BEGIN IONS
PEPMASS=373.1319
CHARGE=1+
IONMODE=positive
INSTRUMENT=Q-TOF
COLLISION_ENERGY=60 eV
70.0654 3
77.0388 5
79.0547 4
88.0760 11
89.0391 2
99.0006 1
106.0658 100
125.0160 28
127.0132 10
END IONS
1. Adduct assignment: [M+H]+
2. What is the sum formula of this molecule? C20H21ClN2O3
3. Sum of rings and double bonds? 11
4. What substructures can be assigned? amide; benzene ring; morpholine; aryl chloride
5. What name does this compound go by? 2-(2-chlorophenyl)-N-{4-[2-(morpholin-4-yl)-2-oxoethyl]phenyl}acetamide
6. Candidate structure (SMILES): O=C(Cc1ccccc1Cl)Nc1ccc(CC(=O)N2CCOCC2)cc1
